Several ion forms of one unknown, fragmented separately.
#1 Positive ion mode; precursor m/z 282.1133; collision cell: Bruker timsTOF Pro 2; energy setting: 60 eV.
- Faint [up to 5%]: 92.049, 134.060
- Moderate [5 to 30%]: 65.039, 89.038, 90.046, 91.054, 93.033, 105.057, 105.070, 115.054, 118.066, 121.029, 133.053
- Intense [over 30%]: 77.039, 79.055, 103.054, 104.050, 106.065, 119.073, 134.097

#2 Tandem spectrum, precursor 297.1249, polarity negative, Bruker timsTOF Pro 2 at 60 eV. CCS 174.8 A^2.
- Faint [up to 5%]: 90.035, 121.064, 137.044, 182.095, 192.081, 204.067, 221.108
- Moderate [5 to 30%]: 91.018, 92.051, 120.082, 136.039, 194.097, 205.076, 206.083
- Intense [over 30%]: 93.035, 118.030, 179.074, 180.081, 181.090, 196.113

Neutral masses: 298.1326 from 282.1133 as [M+H-NH3]+, 298.1322 from 297.1249 as [M-H]-.
What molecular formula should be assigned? C17H18N2O3
Can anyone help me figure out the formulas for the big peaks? from the [M+H-NH3]+ precursor, 134.097 C9H12N+, 119.073 C8H9N+, 106.065 C7H8N+, 79.055 C6H7+, 77.039 C6H5+
Molecular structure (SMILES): CCc1cccc(NC(=O)COc2ccccc2C(N)=O)c1
Compound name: 2-{[(3-ethylphenyl)carbamoyl]methoxy}benzamide
